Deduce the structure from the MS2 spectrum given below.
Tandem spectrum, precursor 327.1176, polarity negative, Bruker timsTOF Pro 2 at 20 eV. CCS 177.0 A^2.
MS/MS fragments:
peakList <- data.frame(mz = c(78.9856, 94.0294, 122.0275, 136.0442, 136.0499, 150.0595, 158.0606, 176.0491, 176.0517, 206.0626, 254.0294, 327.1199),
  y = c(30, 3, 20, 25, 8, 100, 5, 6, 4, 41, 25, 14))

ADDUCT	[M-H]-
NEUTRAL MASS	328.1257
PRECURSOR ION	C15H20FN2O3S-
FRAGMENTS	254.0294 C11H9FNO3S-; 150.0595 C5H12NO2S-; 78.9856 CH3O2S-
NEUTRAL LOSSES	C4H11N (diethylamine) to 254.0294
FORMULA	C15H21FN2O3S
RDBE	6
GROUPS	amide; sulfonamide; benzene ring; aryl fluoride
SMILES	CCN(CC)S(=O)(=O)CC(=O)NC1CC1c1ccccc1F
